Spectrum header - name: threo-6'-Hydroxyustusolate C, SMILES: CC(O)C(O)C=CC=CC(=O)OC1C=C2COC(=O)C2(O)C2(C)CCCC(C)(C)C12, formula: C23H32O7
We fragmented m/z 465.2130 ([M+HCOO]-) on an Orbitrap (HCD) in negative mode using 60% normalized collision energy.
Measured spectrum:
m/z | INTENSITY | label
----- | ----- | -----
44.998 | 100 | CHO2-
81.034 | 13 | C5H5O-
83.050 | 8 | C5H7O-
109.029 | 5 | C6H5O2-
153.055 | 2 | C8H9O3-
171.066 | 3 | C8H11O4-
247.133 | 3 | C15H19O3-
